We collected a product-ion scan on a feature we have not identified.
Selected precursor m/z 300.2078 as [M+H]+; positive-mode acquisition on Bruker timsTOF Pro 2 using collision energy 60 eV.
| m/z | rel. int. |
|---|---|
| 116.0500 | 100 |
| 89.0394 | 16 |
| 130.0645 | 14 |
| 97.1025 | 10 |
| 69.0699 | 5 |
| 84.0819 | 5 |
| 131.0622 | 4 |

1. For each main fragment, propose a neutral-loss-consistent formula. 130.0645 C9H8N+; 116.0500 C8H6N+; 89.0394 C7H5+
2. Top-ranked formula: C18H25N3O
3. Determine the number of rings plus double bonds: 8
4. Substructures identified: amide; tertiary amine; nitrile; benzene ring
5. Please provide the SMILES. CC1CCCC(N(C)CC(=O)NCc2ccc(C#N)cc2)C1
6. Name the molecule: N-[(4-cyanophenyl)methyl]-2-[methyl(3-methylcyclohexyl)amino]acetamide
